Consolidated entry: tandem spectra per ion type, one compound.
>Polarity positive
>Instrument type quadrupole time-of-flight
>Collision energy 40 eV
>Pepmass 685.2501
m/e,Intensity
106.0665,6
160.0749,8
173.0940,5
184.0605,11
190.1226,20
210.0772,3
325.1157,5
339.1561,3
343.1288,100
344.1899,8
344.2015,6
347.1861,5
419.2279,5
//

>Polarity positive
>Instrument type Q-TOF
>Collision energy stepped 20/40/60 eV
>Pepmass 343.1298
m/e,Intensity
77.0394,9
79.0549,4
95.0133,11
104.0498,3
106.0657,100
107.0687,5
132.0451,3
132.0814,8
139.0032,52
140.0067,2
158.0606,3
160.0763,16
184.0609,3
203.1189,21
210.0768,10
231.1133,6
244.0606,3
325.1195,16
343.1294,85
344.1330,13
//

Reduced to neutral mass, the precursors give 342.1214 from 685.2501 as [2M+H]+, 342.1225 from 343.1298 as [M+H]+.
{"formula": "C18H18N2O5", "fragments": "from the [2M+H]+ precursor, 343.1288 C18H19N2O5+; 184.0605 C8H10NO4+; 160.0749 C10H10NO+; 106.0665 C7H8N+", "smiles": "CCN(C(=O)c1ccc(C(=O)O)o1)C1CCN(c2ccccc2)C1=O"}
